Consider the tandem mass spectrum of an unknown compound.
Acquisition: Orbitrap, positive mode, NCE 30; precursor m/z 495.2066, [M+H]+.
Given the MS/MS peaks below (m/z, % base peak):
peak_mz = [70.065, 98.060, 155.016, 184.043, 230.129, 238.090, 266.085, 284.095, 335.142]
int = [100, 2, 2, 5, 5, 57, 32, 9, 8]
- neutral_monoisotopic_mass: 494.1988
- What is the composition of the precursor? C26H31N4O4S+
- Going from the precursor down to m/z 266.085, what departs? C13H15N3O
- MolecularFormula: C26H30N4O4S
- Sum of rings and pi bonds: 14
- Functional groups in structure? amide, sulfonamide, benzene ring, piperidine, pyrrolidine
- Top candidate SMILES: Cc1ccc(S(=O)(=O)N2CCCC(C(=O)N3CCCC3c3nc(-c4ccccc4C)no3)C2)cc1
- Library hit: 1-(4-METHYLBENZENESULFONYL)-3-{2-[3-(2-METHYLPHENYL)-1,2,4-OXADIAZOL-5-YL]PYRROLIDINE-1-CARBONYL}PIPERIDINE
